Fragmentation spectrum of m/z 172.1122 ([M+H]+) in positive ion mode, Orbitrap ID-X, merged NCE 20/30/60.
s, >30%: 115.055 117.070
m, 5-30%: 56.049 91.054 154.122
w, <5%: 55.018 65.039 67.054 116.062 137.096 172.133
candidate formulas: C12H13N (+0.7 ppm)
formula: C12H13N
fragments: 117.070 C9H9+; 115.055 C9H7+; 91.054 C7H7+; 56.049 C3H6N+
groups: secondary amine, benzene ring, alkyne
name: rasagiline
smiles: C#CCNC1CCc2ccccc21
